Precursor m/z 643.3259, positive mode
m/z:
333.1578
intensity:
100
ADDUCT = [2M+Na]+
NEUTRAL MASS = 310.1681
FORMULA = C19H22N2O2
FRAGMENTS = 333.1578 C19H22N2NaO2+
RDBE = 10
INSTRUMENT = Bruker timsTOF Pro 2
COLLISION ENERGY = 20/40/60 eV combined
CCS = 250.0
